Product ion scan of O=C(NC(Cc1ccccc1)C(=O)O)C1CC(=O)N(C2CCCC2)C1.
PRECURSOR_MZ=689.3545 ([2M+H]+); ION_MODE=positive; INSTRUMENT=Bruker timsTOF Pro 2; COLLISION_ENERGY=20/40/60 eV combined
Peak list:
98.0972 (83, C6H12N+), 120.0817 (36, C8H10N+), 202.0873 (25, C12H12NO2+), 231.1141 (139, C13H15N2O2+), 248.0926 (40, C13H14NO4+), 277.1195 (93, C14H17N2O4+), 299.1767 (37, C18H23N2O2+), 345.1821 (999, C19H25N2O4+), 689.3572 (39)
